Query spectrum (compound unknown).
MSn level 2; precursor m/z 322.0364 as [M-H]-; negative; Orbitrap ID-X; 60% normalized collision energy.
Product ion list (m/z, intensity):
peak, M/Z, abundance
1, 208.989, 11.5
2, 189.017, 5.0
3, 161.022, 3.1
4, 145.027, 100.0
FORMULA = C12H12F3NO4S
SMILES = c1ccc(C(F)(F)F)cc1S(=O)(=O)N1CCCC1C(=O)O
NAME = 1-[3-(trifluoromethyl)benzenesulfonyl]pyrrolidine-2-carboxylic acid
